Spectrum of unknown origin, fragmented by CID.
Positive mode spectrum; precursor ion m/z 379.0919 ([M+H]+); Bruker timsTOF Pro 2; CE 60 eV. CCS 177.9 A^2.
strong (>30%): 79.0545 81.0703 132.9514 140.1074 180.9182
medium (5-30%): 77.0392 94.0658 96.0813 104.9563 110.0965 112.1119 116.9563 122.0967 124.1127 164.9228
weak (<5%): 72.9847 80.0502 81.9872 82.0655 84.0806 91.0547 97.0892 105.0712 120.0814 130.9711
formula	C15H23ClN2O3S2
groups	tertiary amine, sulfonamide, morpholine, thiophene, aryl chloride
smiles	CN(C)CC1COC2(CCCC2)CN1S(=O)(=O)c1sccc1Cl
